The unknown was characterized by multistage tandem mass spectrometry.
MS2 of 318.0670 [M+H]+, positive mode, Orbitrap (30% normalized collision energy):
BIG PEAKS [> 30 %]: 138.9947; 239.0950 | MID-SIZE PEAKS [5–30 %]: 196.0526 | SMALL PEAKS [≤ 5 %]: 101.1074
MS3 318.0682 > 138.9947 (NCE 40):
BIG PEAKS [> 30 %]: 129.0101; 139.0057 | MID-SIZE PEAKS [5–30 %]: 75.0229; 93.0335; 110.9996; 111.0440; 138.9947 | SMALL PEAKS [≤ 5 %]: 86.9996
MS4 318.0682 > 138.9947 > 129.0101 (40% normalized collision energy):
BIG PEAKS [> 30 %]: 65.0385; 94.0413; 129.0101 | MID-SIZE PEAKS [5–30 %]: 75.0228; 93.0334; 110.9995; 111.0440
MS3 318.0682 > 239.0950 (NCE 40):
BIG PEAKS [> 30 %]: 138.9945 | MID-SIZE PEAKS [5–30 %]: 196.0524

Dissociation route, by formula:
C12H17ClN3O3S+ -(C5H13N3O2S)-> C7H4ClO+
C12H17ClN3O3S+ -(HNO2S)-> C12H16ClN2O+
FORMULA: C12H16ClN3O3S
SMILES: NS(=O)(=O)N1CCCN(C(=O)c2ccc(Cl)cc2)CC1
